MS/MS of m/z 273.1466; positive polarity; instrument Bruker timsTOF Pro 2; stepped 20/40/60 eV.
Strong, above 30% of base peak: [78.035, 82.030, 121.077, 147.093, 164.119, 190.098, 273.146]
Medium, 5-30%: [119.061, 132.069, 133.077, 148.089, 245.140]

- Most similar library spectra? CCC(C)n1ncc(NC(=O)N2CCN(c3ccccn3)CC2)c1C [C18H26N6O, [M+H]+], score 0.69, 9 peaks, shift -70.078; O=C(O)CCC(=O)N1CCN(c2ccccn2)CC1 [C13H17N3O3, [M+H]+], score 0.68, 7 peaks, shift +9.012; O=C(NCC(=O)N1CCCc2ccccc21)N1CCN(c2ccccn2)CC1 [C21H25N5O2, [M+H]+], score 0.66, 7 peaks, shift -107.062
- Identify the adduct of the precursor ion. [M+H]+
- Which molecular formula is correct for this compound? C13H16N6O
- Connectivity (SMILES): C1CN(C(=O)c2cnnn2C)CCN1c1ccccn1
- Name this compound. 1-(1-methyl-1H-1,2,3-triazole-5-carbonyl)-4-(pyridin-2-yl)piperazine
